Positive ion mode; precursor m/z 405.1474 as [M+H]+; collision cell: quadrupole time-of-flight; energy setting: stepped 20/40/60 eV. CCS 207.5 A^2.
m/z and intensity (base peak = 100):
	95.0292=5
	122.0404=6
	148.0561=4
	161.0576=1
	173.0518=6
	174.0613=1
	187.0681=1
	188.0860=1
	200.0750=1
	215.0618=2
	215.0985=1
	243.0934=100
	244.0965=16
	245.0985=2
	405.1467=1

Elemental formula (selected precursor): C21H18FN6O2+
m/z 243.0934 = C14H12FN2O+
To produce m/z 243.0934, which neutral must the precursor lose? C7H6N4O
Chemical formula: C21H17FN6O2
Structural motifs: ester; benzene ring; pyrazole; aryl fluoride
Please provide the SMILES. c1(-n2nc(C(=O)Oc3ccc(-n4cnnn4)cc3)c3c2CCCC3)ccc(F)cc1
